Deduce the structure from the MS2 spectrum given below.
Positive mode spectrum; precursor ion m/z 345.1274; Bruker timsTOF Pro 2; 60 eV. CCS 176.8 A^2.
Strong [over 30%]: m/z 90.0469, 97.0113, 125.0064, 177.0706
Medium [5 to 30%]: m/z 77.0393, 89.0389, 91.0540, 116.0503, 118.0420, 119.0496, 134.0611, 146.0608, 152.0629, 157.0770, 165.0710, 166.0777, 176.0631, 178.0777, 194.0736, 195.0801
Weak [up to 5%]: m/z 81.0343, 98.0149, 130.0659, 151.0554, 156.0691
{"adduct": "[M+H]+", "formula": "C18H20N2O3S", "smiles": "NC1CCN(C(=O)c2ccccc2CS(=O)(=O)c2ccccc2)C1", "name": "(3S)-1-{2-[(benzenesulfonyl)methyl]benzoyl}pyrrolidin-3-amine"}
